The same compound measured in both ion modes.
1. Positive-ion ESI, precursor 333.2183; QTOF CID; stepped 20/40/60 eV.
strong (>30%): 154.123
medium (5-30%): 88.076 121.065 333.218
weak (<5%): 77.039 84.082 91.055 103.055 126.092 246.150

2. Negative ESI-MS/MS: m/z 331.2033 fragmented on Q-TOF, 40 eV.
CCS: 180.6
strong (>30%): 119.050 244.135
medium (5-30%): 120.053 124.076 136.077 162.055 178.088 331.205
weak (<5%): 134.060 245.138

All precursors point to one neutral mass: 332.2110 from 333.2183 as [M+H]+; 332.2106 from 331.2033 as [M-H]-.
formula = C19H28N2O3
fragments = from the [M-H]- precursor, 244.135 C15H18NO2-, 178.088 C10H12NO2-, 162.055 C9H8NO2-, 124.076 C7H10NO-, 119.050 C8H7O-
smiles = CC(NC(=O)CC1(N2CCOCC2)CCCC1)c1cccc(O)c1
